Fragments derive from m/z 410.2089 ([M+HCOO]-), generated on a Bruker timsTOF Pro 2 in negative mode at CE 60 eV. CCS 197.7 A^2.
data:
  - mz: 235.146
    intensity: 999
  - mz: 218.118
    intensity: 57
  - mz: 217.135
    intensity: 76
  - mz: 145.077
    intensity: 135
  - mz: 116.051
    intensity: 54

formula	C22H27N3O2
fragments	235.146 C13H19N2O2-, 218.118 C13H16NO2-, 217.135 C13H17N2O-, 145.077 C9H9N2-, 116.051 C8H6N-
smiles	O=C(CNC(=O)C12CC3CC(CC(C3)C1)C2)NCc1cc2ccccc2[nH]1
